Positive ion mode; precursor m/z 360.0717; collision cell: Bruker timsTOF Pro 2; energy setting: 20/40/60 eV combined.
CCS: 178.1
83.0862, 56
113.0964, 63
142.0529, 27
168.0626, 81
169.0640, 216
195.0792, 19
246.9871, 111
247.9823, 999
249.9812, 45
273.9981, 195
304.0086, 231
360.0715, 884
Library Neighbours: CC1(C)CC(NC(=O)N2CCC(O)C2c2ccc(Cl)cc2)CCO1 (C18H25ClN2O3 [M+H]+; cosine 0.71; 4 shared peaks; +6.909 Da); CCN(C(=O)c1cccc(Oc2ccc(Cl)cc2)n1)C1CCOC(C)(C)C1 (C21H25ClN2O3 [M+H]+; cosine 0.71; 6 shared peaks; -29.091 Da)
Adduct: [M+H]+
Formula: C17H18BrN3O
Fragments: 304.0086 C13H11BrN3O+, 273.9981 C12H9BrN3+, 247.9823 C10H7BrN3+, 246.9871 C11H8BrN2+, 113.0964 C7H13O+, 83.0862 C6H11+
Smiles: CC1(C)CC(Nc2c(C#N)cnc3c(Br)cccc23)CCO1
Name: 8-bromo-4-[(2,2-dimethyloxan-4-yl)amino]quinoline-3-carbonitrile
